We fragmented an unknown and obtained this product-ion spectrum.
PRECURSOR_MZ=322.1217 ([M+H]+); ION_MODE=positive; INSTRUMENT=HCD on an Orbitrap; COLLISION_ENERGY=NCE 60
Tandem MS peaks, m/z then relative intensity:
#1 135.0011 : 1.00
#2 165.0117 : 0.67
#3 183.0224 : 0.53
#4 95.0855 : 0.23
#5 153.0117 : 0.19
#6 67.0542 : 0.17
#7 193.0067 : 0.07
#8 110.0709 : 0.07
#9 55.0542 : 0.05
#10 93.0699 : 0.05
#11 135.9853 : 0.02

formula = C15H19N3O3S
groups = amide; alcohol; thiophene; pyrimidine
smiles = O=C(Cn1cnc2sccc2c1=O)NCC1(O)CCCCC1
